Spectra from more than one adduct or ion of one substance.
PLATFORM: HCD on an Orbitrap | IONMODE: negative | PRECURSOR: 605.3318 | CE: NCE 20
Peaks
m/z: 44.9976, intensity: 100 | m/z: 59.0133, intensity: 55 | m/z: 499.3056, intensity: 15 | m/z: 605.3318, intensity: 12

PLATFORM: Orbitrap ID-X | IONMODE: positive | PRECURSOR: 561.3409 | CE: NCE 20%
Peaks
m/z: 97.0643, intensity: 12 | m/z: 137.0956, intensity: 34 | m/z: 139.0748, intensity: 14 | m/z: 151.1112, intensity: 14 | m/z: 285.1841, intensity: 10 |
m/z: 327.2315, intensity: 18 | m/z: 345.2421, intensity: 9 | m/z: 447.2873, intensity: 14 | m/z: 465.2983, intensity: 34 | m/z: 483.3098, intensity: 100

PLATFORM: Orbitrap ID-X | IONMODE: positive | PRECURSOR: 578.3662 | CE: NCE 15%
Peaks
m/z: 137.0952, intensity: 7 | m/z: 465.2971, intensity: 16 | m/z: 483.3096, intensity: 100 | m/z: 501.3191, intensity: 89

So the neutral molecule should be 560.3336 from 605.3318 as [M+HCOO]-, 560.3336 from 561.3409 as [M+H]+, 560.3324 from 578.3662 as [M+NH4]+.
FORMULA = C32H48O8
FRAGMENTS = from the [M+H]+ precursor, 483.3098 C30H43O5+, 465.2983 C30H41O4+, 327.2315 C22H31O2+, 139.0748 C8H11O2+, 137.0956 C9H13O+
CLASS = Lipids and lipid-like molecules / Steroids and steroid derivatives
SMILES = CC(=O)OC(C)(C)C=CC(=O)C(C)(O)C1C(O)CC2(C)C3CC=C4C(CC(O)C(O)C4(C)C)C3(C)C(=O)CC12C
NAME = CUCURBITACIN Q1
